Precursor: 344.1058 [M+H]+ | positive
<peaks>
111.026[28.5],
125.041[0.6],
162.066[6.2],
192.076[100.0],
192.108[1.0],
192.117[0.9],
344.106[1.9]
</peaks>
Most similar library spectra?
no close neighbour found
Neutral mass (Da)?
343.0991
Formula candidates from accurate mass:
C14H21ClF3NOS (+0.2 ppm), C17H17N3O3S (-1.6 ppm), C10H20ClFN5O3P (+2.6 ppm), C12H20F3N3OS2 (-4.3 ppm); 41 CHNOPSFCl formulas within 5 ppm
Based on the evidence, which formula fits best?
C17H17N3O3S
Which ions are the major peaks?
192.076 C9H10N3O2+; 162.066 C8H8N3O+; 111.026 C6H7S+
Identify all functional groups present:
pyridine; thiophene
Propose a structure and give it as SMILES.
Cc1ccc(CCc2nc(-c3cc4c([nH]c3=O)CCOC4)no2)s1
MS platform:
Orbitrap ID-X
CE:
NCE 30
